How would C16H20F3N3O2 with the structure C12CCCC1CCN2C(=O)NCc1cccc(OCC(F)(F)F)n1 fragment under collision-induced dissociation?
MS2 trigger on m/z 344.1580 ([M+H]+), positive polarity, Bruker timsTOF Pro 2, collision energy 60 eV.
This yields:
mz,intensity
67.0548,250
77.0393,103
79.0421,130
79.0549,53
81.0705,130
91.0548,80
92.0498,52
93.0578,37
93.0703,238
95.0860,999
107.0371,156
109.0650,51
110.0972,46
112.1126,68
121.0526,132
127.0359,157
138.0918,92
142.0470,56
162.0530,117
190.0480,461
